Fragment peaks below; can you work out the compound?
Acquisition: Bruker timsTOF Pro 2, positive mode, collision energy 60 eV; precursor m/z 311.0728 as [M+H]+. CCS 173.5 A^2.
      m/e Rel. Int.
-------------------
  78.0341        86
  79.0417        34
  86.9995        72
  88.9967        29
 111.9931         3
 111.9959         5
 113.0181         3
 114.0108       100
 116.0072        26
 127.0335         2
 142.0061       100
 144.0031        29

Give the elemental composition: C13H15ClN4OS
Which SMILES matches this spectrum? Cn1cc(Cl)cc1C(=O)N1CCN(c2nccs2)CC1
